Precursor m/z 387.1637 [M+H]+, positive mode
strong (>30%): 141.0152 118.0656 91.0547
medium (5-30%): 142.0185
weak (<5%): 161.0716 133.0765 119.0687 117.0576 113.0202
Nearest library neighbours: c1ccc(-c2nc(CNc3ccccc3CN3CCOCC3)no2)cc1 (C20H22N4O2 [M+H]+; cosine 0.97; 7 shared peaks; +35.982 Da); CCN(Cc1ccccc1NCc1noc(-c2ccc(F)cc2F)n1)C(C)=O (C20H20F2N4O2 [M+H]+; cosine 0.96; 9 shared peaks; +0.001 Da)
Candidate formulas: C20H20F2N4O2 (+2.6 ppm), C22H26O4S (+3.2 ppm), C15H20F6N4O (+5.9 ppm), C15H29ClFN2O4P (+6.9 ppm), C13H25F3N6S2 (+7.8 ppm); 109 CHNOPSFCl formulas within 10 ppm
Write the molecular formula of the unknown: C20H20F2N4O2
Substructure-indicative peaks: 91.0547 = benzyl/tropylium
Elucidated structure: Fc1ccc(-c2nc(CNc3ccccc3CN3CCOCC3)no2)c(F)c1
Which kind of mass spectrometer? Bruker timsTOF Pro 2
Collision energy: 40 eV
CCS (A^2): 186.9
